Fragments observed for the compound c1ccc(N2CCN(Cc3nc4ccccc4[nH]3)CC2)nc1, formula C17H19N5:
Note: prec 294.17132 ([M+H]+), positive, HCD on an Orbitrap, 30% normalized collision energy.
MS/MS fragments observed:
large (above 30% of base peak): 176.11819 121.07597 | medium (5-30%): 164.11818 147.09161 294.17157 131.06032 | small (below 5%): 82.06506 95.06030
